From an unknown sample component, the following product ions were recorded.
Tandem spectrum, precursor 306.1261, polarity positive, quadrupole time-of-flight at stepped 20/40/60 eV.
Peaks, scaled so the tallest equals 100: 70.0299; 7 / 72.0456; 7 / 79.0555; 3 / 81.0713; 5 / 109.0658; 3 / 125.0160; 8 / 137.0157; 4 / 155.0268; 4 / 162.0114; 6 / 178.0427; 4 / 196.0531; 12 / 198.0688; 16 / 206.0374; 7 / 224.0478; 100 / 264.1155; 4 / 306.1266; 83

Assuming [M+H-H2O]+, subtracting the adduct gives 306.1261 + 17.0033 = 323.1294 Da for the neutral.
At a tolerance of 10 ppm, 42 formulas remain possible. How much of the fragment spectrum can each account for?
C17H22ClNO3 +1.8 ppm, 100%
C16H22NO4P +2.3 ppm, 100%
C15H18FN3O4 +3.9 ppm, 100%
Coverage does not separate C17H22ClNO3 from C16H22NO4P; the formula is C17H22ClNO3 (+1.8 ppm, RDBE 7).
Formulas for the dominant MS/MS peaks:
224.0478 C11H11ClNO2+, loss of C6H10
206.0374 C11H9ClNO+, loss of C6H12O
198.0688 C10H13ClNO+, loss of C7H8O
196.0531 C10H11ClNO+, loss of C7H10O
162.0114 C9H5ClN+, loss of C8H16O2
125.0160 C7H6Cl+, loss of C10H15NO2; chlorobenzyl
81.0713 C6H9+, loss of C11H12ClNO2
72.0456 C3H6NO+, loss of C14H15ClO
70.0299 C3H4NO+, loss of C14H17ClO
Substructure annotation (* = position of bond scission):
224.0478 *C(=O)N1CCOC(c2ccc(Cl)cc2)C1
198.0688 *N1CCOC(c2ccc(Cl)cc2)C1
196.0531 *N1CCOC(c2ccc(Cl)cc2)C1
125.0160 *C(*)c1ccc(Cl)cc1
Spectrum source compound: CC(O)(CC(=O)N1CCOC(c2ccc(Cl)cc2)C1)C1CC1, C17H22ClNO3.
